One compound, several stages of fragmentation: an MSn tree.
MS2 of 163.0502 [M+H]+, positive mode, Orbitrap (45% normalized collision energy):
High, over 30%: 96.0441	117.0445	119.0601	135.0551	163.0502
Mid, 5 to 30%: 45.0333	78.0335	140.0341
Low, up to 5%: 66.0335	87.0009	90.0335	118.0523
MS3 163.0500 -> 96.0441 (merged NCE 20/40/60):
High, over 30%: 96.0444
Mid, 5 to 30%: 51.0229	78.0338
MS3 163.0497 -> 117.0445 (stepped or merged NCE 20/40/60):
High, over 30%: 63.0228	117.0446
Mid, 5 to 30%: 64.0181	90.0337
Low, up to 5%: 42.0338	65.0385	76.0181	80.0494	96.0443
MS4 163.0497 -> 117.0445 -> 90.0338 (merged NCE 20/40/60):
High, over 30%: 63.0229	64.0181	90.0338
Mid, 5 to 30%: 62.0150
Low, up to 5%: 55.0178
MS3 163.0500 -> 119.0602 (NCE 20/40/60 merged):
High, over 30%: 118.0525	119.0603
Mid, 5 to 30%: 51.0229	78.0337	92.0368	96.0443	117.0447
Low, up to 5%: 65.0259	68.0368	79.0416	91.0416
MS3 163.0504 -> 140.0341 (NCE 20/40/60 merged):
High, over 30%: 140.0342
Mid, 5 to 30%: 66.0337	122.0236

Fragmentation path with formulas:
C8H7N2O2+ -(CH2O2)-> C7H5N2+ -(CHN)-> C6H4N+
C8H7N2O2+ -(CO2)-> C7H7N2+
FORMULA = C8H6N2O2
SMILES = O=C(O)c1ccn2ccnc2c1
